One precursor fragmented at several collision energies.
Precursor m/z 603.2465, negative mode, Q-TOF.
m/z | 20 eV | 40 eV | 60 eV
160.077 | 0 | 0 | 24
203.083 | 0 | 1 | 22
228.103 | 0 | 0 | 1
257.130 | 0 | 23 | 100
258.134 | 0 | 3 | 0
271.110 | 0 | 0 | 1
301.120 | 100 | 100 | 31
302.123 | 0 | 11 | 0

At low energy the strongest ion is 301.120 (C16H17N2O4-), but at high energy 257.130 (C15H17N2O2-) outgrows it.
{"adduct": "[2M-H]-", "fragments": "301.120 C16H17N2O4-; 257.130 C15H17N2O2-; 203.083 C11H11N2O2-; 160.077 C10H10NO-", "formula": "C16H18N2O4", "name": "1-[3-(2-oxopyrrolidin-1-yl)benzoyl]pyrrolidine-3-carboxylic acid", "smiles": "O=C(O)C1CCN(C(=O)c2cccc(N3CCCC3=O)c2)C1"}
